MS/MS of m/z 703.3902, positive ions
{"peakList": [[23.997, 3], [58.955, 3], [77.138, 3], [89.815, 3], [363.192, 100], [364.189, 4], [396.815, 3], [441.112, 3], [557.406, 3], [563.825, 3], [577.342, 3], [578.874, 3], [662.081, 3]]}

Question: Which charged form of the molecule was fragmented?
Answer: [2M+Na]+
Question: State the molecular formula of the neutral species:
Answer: C18H24N6O
Question: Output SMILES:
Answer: Cc1cnc(C(=O)N2CC(c3nc(C(C)C)n[nH]3)C(C3CC3)C2)cn1
Question: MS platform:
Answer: Bruker timsTOF Pro 2
Question: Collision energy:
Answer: 40 eV
Question: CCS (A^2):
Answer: 270.8
